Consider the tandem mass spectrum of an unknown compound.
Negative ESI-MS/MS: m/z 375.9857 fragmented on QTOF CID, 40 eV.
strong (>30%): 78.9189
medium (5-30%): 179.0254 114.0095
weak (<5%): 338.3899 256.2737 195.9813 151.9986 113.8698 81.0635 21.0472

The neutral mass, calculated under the [M-H]- assumption, is 375.9857 + 1.0073 = 376.9930 Da.
The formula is C13H16BrNO5S (-0.7 ppm, RDBE 6).
Given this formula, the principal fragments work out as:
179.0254 C5H9NO4S-, loss of C8H6BrO
78.9189 Br-, loss of C13H15NO5S; bromide
The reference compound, COc1ccc(S(=O)(=O)N2CCCCC2C(=O)O)c(Br)c1, has the formula C13H16BrNO5S.
